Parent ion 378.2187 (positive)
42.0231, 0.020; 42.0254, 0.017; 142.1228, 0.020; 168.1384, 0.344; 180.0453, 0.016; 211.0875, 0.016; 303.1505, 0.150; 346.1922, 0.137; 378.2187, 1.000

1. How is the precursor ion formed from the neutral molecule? [M+H]+
2. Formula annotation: C20H28FN3O3
3. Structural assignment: C12CCC(CC(N(C)C(=O)c3ccc(NC(C)=O)c(F)c3)C1)N2CCOC
4. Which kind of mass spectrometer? Orbitrap ID-X
5. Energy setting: 20% (normalized)
